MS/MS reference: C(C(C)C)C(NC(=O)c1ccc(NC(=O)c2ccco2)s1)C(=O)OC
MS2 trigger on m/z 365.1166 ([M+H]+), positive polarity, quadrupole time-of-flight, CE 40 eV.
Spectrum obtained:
95.013 | 96
126.985 | 8
192.012 | 2
220.007 | 100
